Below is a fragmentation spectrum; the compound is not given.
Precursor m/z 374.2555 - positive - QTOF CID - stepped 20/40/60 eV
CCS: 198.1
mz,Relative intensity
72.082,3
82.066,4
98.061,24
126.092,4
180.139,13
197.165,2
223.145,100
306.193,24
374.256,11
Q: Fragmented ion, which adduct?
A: [M+H]+
Q: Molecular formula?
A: C20H31N5O2
Q: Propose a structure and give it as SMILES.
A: CC(C1CC1)n1cc(NC(=O)N2CCC(CC(=O)N3CCCC3)CC2)cn1
